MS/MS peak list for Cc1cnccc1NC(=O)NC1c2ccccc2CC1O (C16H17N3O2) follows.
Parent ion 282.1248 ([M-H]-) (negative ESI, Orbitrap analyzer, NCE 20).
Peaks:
41.9983 (4, CNO-), 107.0615 (20, C6H7N2-), 146.0612 (11, C9H8NO-), 174.0562 (100, C10H8NO2-)
